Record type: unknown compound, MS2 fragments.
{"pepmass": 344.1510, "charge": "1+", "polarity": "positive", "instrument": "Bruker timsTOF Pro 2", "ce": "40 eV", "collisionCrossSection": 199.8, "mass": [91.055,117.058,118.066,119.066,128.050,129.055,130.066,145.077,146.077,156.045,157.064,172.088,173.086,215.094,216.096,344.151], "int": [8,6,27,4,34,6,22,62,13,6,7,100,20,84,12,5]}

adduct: [M+H]+
neutral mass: 343.1433
precursor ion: C20H18N5O+
fragments: 215.094 C11H11N4O+, 172.088 C10H10N3+, 156.045 C10H6NO+, 145.077 C9H9N2+, 130.066 C9H8N+, 128.050 C9H6N+, 118.066 C8H8N+, 91.055 C7H7+
diagnostic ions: 91.055 = benzyl/tropylium
formula: C20H17N5O
rdbe: 15
groups: amide, benzene ring, pyridine
smiles: CC(NC(=O)c1ccc2ccccc2n1)c1ccc(-n2cncn2)cc1
